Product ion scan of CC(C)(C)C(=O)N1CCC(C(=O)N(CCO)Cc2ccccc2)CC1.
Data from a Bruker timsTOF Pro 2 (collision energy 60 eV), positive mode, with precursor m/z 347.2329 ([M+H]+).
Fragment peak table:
mz,intensity,formula
91.055,999,C7H7+
84.082,121,C5H10N+
112.077,121,C6H10NO+
94.066,77,C6H8N+
82.066,33,C5H8N+
CCS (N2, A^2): 183.4
